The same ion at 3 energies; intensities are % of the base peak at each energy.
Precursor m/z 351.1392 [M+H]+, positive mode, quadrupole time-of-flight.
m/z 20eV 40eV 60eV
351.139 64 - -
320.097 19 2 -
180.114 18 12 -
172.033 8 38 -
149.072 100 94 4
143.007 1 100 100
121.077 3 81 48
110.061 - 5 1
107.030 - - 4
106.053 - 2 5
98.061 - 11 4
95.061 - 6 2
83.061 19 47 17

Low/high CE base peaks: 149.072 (C8H9N2O+) / 143.007 (C7H5ClF+).
Assign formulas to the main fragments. 320.097 C16H16ClFN3O+, 180.114 C9H14N3O+, 172.033 C8H8ClFN+, 149.072 C8H9N2O+, 143.007 C7H5ClF+, 98.061 C5H8NO+, 83.061 C4H7N2+
What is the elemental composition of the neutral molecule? C17H20ClFN4O
Report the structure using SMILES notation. CN1C(=O)CC(CNCc2cc(F)cc(Cl)c2)C1c1nccn1C
